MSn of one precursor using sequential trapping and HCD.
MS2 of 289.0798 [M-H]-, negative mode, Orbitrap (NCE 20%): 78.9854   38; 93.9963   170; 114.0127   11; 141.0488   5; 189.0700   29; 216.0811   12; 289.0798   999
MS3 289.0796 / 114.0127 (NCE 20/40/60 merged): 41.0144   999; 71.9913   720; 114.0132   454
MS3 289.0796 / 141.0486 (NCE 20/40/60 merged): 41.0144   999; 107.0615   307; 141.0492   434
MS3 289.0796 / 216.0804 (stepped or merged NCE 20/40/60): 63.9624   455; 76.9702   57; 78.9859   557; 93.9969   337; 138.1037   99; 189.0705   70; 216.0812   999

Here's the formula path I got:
C10H17N4O2S2-, minus C7H13NO2S gives C3H4N3S-
C10H17N4O2S2-, minus C4H8N2O2S gives C6H9N2S-
Predicted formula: C10H18N4O2S2
Assigned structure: Cc1nsc(N2CCCCC2CNS(C)(=O)=O)n1
